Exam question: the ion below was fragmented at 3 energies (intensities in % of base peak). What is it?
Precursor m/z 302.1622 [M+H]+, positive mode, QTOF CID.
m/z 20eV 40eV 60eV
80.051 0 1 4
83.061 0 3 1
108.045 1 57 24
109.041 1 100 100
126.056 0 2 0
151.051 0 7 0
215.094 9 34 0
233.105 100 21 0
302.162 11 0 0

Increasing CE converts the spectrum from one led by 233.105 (C11H13N4O2+) to one led by 109.041 (C5H5N2O+).
Assign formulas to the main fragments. 233.105 C11H13N4O2+; 215.094 C11H11N4O+; 109.041 C5H5N2O+; 108.045 C6H6NO+. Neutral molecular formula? C15H19N5O2. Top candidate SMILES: Cn1nccc1C(=O)NCc1cc(OC2CCNC2)ccn1.
